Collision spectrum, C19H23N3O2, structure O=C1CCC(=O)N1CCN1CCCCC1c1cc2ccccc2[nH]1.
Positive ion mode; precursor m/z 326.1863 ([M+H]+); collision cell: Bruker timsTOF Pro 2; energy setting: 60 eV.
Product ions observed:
ions = {
    67.0549: (7, "C5H7+"),
    98.0608: (9, "C5H8NO+"),
    115.0553: (8, "C9H7+"),
    116.0626: 6,
    117.0585: (16, "C8H7N+"),
    118.0653: (11, "C8H8N+"),
    126.0561: (19, "C6H8NO2+"),
    128.0500: (12, "C9H6N+"),
    128.0632: (15, "C10H8+"),
    129.0706: (27, "C10H9+"),
    130.0662: (65, "C9H8N+"),
    142.0657: (9, "C10H8N+"),
    143.0739: (100, "C10H9N+"),
    154.0664: (20, "C11H8N+"),
    155.0724: (12, "C11H9N+"),
    156.0817: (61, "C11H10N+"),
    167.0736: (12, "C12H9N+"),
    168.0814: (42, "C12H10N+"),
    182.0973: (8, "C13H12N+"),
    184.1134: (11, "C13H14N+")
}
Ion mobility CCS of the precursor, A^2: 172.2
